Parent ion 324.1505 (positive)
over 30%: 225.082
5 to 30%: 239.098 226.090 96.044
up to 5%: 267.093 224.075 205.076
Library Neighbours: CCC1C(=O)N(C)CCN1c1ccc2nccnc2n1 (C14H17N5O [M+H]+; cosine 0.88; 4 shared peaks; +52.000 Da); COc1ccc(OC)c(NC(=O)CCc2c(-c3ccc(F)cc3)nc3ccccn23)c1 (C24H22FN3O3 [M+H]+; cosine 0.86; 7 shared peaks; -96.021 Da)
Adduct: [M+H]+
Neutral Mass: 323.1434
Formula: C19H18FN3O
Smiles: c1(CCC(=O)NC2CC2)c(-c2ccc(F)cc2)nc2ccccn12
Instrument: Orbitrap ID-X
Collision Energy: NCE 60
